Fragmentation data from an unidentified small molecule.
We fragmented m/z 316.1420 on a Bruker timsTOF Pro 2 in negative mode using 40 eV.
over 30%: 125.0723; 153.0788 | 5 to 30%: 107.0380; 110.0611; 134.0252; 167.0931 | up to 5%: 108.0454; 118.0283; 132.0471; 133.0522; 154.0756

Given [M-H]-, one obtains M = 316.1420 + 1.0073 = 317.1493 Da.
At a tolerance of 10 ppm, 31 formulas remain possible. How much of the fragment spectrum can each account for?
C15H19N5O3 +1.5 ppm, 100%
C12H20FN5O4 -2.1 ppm, 100%
C13H24N3O4P -3.7 ppm, 100%
Tie-break: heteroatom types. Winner C15H19N5O3 (+1.5 ppm, RDBE 9); runner-up C12H20FN5O4 needs more element kinds.
Proposed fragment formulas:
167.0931 C7H11N4O-, loss of C8H7NO2
153.0788 C6H9N4O-, loss of C9H9NO2
134.0252 C7H4NO2-, loss of C8H14N4O
110.0611 C6H8NO-, loss of C9H10N4O2
108.0454 C6H6NO-, loss of C9H12N4O2
107.0380 C4H3N4-, loss of C11H15NO3
Pieces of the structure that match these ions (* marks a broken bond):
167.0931 *Cn1nnnc1C1CCOCC1
153.0788 *n1nnnc1C1CCOCC1
134.0252 *Oc1ccc(NC(*)=O)cc1
110.0611 *Nc1ccc(O*)cc1
The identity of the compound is COc1ccc(NC(=O)Cn2nnnc2C2CCOCC2)cc1, formula C15H19N5O3.
Other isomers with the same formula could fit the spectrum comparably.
